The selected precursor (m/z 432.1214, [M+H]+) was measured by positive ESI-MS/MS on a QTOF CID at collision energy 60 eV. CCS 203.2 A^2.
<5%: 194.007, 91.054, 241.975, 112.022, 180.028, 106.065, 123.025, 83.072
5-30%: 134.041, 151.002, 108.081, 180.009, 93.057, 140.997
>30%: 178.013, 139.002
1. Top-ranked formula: C21H22FN3O2S2
2. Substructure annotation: aniline nitrogen, sulfonamide, benzene ring, piperidine, thiazole, aryl fluoride
3. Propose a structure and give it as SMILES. Cc1ccccc1NC1CCN(S(=O)(=O)c2csc(-c3ccc(F)cc3)n2)CC1
